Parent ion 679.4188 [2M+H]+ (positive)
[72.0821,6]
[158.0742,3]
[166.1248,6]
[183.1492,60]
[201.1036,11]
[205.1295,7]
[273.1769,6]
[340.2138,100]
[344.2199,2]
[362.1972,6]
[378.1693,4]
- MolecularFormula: C19H25N5O
- Write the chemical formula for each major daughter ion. 340.2138 C19H26N5O+, 201.1036 C12H13N2O+, 183.1492 C10H19N2O+
- Identify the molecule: (1S,3R)-N-[(1H-imidazol-2-yl)(pyridin-3-yl)methyl]-3-(pyrrolidine-1-carbonyl)cyclopentan-1-amine
- Propose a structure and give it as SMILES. O=C(C1CCC(NC(c2cccnc2)c2ncc[nH]2)C1)N1CCCC1
- Instrument: Bruker timsTOF Pro 2
- Which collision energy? stepped 20/40/60 eV
- CCS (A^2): 263.3
